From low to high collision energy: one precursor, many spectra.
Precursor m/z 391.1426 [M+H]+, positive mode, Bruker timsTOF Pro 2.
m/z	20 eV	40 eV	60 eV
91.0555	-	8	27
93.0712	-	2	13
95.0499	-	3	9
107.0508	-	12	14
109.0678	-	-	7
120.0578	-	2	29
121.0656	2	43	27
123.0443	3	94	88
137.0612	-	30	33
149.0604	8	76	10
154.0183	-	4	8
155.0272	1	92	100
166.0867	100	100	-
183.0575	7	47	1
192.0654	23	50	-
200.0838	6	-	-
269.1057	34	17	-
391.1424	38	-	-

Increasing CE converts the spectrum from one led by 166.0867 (C9H12NO2+) to one led by 155.0272 (C8H8ClO+).
- Deduce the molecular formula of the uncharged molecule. C20H23ClN2O4
- Compound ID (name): N-[2-(5-chloro-2-ethoxyphenyl)ethyl]-8-hydroxy-2,3,4,5-tetrahydro-1,4-benzoxazepine-4-carboxamide
- Molecular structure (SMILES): CCOc1ccc(Cl)cc1CCNC(=O)N1CCOc2cc(O)ccc2C1
